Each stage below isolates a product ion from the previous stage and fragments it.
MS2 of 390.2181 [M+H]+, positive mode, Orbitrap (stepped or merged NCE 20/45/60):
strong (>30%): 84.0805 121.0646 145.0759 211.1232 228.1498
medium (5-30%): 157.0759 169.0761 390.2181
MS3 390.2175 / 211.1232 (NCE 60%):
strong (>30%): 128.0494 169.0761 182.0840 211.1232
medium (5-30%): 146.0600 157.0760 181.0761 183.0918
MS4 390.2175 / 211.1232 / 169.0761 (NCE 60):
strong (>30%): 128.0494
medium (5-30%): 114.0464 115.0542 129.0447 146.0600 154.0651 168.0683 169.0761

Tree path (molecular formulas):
C24H28N3O2+, minus C10H13NO2 gives C14H15N2+, minus C3H6 gives C11H9N2+
Formula	C24H27N3O2
Smiles	COc1ccc(CCC(=O)N(c2nccc3ccccc23)C2CCCNC2)cc1
Name	R-IMPP
